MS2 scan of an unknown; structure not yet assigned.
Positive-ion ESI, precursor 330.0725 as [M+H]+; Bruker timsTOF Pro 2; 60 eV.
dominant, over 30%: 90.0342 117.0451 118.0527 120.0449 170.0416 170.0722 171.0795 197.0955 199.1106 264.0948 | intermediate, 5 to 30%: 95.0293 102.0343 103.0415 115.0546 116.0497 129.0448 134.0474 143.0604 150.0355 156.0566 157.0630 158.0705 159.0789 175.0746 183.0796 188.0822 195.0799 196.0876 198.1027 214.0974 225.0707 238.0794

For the [M+H]+ case the neutral comes to 330.0725 - 1.0073 = 329.0652 Da.
Taking C13H13F2N3O3S from the 82 candidates at 10 ppm (+2.0 ppm error, RDBE 8).
Product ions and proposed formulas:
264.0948 C13H12F2N3O+, loss of H2O2S
238.0794 C11H10F2N3O+, loss of C2H4O2S
214.0974 C12H12N3O+, loss of CH2F2O2S
199.1106 C12H13N3+, loss of CHF2O3S
198.1027 C12H12N3+, loss of CH2F2O3S
188.0822 C10H10N3O+, loss of C3H4F2O2S
158.0705 C9H8N3+, loss of C4H6F2O3S
Fragmentation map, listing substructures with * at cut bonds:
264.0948 *CCc1nnc(-c2cccc(OC(F)F)c2)n1CC*
Best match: O=S1(=O)CCc2nnc(-c3cccc(OC(F)F)c3)n2CC1 [C13H13F2N3O3S]
